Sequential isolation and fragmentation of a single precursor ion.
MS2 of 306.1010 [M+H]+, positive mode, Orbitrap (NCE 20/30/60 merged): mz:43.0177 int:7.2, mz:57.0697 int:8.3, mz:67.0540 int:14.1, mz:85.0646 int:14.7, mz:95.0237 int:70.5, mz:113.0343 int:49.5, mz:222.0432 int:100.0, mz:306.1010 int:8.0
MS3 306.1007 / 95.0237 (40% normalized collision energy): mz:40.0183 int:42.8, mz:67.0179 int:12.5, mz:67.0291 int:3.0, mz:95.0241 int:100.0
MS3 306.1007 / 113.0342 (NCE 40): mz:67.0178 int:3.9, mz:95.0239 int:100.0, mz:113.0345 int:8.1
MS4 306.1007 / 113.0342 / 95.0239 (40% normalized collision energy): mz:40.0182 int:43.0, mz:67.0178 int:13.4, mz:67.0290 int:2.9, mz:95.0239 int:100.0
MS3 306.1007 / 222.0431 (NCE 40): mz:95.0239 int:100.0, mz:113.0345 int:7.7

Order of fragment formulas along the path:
C15H17ClN3O2+, minus C11H14ClNO gives C4H3N2O+
C15H17ClN3O2+, minus C5H8O gives C10H9ClN3O+
Formula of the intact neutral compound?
C15H16ClN3O2
SMILES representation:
O=C(Nc1cccc(Cl)c1)c1ccnn1C1CCOCC1
